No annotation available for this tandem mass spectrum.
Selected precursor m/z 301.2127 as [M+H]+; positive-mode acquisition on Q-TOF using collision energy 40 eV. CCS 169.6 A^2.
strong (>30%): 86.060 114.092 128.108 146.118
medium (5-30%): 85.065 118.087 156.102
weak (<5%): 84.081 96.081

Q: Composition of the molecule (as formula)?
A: C15H28N2O4
Q: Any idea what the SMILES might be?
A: COCCC1COCCN1C(=O)C(C)NC(=O)C(C)(C)C
